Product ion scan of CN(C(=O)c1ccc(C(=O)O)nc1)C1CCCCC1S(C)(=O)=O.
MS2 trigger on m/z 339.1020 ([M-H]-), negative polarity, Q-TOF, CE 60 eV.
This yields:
abundant (above 30% of base peak): m/z 63.962 [O2S-] 78.036 [C5H4N-] 78.986 [CH3O2S-]
low abundance (below 5%): m/z 77.028 [C5H3N-] 94.031 [C5H4NO-] 135.057 [C7H7N2O-] 145.034 [C6H9O2S-]
